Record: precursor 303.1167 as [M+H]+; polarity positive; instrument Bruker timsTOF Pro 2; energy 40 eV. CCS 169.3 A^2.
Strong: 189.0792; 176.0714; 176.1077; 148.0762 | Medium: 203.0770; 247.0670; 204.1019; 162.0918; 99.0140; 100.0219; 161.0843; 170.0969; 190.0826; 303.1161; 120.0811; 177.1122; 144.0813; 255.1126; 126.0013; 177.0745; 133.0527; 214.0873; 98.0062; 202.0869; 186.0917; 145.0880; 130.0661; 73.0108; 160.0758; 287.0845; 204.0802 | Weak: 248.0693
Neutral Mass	302.1089
Precursor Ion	C16H19N2O2S+
Fragments	189.0792 C11H11NO2+, 176.1077 C11H14NO+, 176.0714 C10H10NO2+
Formula	C16H18N2O2S
Rdbe	9
Groups	amide, methoxy, benzene ring, thiazole
Smiles	COc1ccc(C)c2c1N(C(=O)c1cnc(C)s1)CCC2
